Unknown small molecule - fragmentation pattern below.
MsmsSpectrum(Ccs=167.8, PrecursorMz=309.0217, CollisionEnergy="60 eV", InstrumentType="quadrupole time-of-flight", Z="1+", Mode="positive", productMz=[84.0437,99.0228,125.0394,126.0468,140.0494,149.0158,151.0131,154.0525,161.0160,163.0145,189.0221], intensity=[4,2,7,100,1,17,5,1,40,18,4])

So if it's [M+H]+, the molecule itself is 309.0217 - 1.0073 = 308.0144 Da.
Of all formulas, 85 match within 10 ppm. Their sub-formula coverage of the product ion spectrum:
C10H8N6O2S2 -1.9 ppm, 100%
C12H9ClN4O2S +3.1 ppm, 100%
C10H5F5N4S -3.5 ppm, 100%
Fragment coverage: C12H9ClN4O2S equals C10H8N6O2S2. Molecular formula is C12H9ClN4O2S (+3.1 ppm, RDBE 10).
Main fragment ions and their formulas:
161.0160 C10H6Cl+, loss of C2H4N4O2S
126.0468 C10H6+, loss of C2H4ClN4O2S
125.0394 C10H5+, loss of C2H5ClN4O2S
Confirmed: O=S(=O)(Nc1nnc[nH]1)c1ccc(Cl)c2ccccc12 (C12H9ClN4O2S).
